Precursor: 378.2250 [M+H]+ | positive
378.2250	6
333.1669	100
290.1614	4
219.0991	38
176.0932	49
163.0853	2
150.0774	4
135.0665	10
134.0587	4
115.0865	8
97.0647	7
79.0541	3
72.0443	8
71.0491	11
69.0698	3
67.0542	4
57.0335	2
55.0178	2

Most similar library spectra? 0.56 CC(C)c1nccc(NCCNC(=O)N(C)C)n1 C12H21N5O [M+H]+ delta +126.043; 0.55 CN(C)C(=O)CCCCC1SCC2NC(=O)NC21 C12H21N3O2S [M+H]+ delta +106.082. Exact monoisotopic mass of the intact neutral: 377.2175. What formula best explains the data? C17H27N7O3. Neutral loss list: C2H7N (dimethylamine or ethylamine) to 333.1669. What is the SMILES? CN(C)C(=O)NCCN(C)c1ncnc2c1ncn2CC(O)C1CCCO1. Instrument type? Orbitrap ID-X. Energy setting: stepped or merged NCE 20/30/60.
